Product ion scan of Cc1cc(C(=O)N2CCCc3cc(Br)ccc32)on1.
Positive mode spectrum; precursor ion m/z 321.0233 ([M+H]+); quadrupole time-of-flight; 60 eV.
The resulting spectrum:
+++, >30%: 82.0293 110.0243 115.0545 117.0577 130.0655 132.0812 144.0812. ++, 5-30%: 90.0467 91.0546 103.0423 116.0562 117.0702 118.0655 132.0449 142.0649 143.0730 144.0445 172.0760 209.9558 209.9919.
